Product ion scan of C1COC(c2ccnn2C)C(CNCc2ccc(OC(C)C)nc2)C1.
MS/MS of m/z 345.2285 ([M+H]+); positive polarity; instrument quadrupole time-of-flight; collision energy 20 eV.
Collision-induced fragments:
m/z 108.0446 | y 100; m/z 150.0919 | y 52; m/z 167.1186 | y 42; m/z 196.1450 | y 41; m/z 274.1555 | y 31; m/z 303.1820 | y 43; m/z 316.2020 | y 8; m/z 345.2289 | y 42
